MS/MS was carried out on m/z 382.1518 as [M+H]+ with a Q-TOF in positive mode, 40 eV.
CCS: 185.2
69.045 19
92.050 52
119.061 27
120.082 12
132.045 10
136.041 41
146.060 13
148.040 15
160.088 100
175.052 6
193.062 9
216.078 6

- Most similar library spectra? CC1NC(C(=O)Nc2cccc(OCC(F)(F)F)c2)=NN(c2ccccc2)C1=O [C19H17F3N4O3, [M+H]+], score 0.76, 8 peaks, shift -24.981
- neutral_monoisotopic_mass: 381.1437
- Formula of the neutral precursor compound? C19H19N5O4
- Which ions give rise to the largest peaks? 160.088 C9H10N3+, 148.040 C8H6NO2+, 146.060 C9H8NO+, 136.041 C7H6NO2+, 120.082 C8H10N+, 119.061 C7H7N2+, 92.050 C6H6N+, 69.045 C3H5N2+
- SMILES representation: CC1NC(C(=O)Nc2cccc(OCC(N)=O)c2)=NN(c2ccccc2)C1=O
